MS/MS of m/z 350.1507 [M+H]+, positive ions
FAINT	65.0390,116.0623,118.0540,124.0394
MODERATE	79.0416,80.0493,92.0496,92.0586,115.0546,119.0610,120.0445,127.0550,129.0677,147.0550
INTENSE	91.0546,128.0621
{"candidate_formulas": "C9H24FN5O6S (+0.8 ppm), C12H21ClFN7O2 (+1.4 ppm), C20H19N3O3 (+2.2 ppm), C13H24N3O6P (+9.0 ppm), C11H26F2N3O3PS (+9.6 ppm); 64 CHNOPSFCl formulas within 10 ppm", "formula": "C20H19N3O3", "smiles": "c1ccc(C2(CO)CCN(C(=O)c3cc(-c4ccncc4)on3)C2)cc1", "instrument": "Bruker timsTOF Pro 2", "collision_energy": "60 eV", "ccs": "198.9"}
